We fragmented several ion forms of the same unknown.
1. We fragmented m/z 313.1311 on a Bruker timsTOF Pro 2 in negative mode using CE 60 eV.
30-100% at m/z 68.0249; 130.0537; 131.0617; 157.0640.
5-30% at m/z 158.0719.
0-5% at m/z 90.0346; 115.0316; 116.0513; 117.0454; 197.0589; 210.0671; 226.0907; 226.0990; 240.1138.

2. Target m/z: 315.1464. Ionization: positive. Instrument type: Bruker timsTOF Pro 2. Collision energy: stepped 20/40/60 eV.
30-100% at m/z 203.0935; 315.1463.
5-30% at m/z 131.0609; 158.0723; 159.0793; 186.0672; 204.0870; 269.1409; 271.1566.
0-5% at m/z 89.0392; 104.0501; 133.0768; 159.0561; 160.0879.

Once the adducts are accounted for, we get 314.1384 from 313.1311 as [M-H]-, 314.1391 from 315.1464 as [M+H]+.
1. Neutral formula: C16H18N4O3
2. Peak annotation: from the [M+H]+ precursor, 271.1566 C15H19N4O+, 269.1409 C15H17N4O+, 203.0935 C10H11N4O+, 186.0672 C10H8N3O+, 158.0723 C9H8N3+
3. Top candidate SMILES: Cc1cc(-n2cncn2)ccc1C(=O)NC1(C(=O)O)CCCC1
